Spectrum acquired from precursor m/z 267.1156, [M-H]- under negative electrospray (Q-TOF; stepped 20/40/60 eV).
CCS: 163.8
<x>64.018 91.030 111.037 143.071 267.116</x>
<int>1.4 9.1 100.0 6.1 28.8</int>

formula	C13H17FN2O3
precursor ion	C13H16FN2O3-
fragments	143.071 C7H11O3-; 111.037 C5H4FN2-; 91.030 C5H3N2-
smiles	O=C(O)C(CNc1ncccc1F)C1CCOCC1
